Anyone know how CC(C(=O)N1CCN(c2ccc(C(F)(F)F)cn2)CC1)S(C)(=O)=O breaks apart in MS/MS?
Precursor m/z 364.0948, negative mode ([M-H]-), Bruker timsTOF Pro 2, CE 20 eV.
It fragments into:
78.986 40
107.018 999
133.000 24
230.060 29
230.091 729
364.093 47
Ion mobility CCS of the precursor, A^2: 181.4
